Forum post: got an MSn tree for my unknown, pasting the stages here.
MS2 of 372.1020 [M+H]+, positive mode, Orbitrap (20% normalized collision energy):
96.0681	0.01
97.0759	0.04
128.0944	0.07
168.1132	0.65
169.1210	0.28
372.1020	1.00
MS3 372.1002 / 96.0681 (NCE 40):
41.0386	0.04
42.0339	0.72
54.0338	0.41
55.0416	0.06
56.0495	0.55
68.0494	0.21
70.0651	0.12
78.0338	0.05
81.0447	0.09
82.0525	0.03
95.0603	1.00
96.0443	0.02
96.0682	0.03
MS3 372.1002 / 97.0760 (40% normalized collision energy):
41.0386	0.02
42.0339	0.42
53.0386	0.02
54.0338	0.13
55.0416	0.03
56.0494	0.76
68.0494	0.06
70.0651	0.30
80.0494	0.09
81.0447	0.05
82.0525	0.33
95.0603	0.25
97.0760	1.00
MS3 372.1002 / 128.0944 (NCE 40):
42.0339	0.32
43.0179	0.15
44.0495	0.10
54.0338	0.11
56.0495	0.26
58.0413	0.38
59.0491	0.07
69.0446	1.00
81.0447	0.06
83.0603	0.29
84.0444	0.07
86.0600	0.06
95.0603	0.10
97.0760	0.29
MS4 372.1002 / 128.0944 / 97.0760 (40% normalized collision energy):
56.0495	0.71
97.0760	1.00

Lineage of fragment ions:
C15H19FN3O5S+, minus C10H11FNO5S gives C5H8N2+
C15H19FN3O5S+, minus C10H10FNO5S gives C5H9N2+
Q: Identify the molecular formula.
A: C15H18FN3O5S
Q: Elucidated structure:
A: COCCn1nc(C)c(NS(=O)(=O)c2ccc(C(=O)O)c(F)c2)c1C
